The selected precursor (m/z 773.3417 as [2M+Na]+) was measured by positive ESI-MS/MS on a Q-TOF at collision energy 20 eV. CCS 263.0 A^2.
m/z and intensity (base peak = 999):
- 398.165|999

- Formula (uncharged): C20H23F2N3O2
- Ring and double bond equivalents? 10
